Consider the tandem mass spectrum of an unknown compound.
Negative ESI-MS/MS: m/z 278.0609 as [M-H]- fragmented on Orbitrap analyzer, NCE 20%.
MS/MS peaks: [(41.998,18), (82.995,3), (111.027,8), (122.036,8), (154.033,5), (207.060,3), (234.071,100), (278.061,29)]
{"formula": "C12H13N3O3S", "smiles": "Cc1cc(C(=O)Nc2cnn(CC(=O)O)c2)sc1C"}
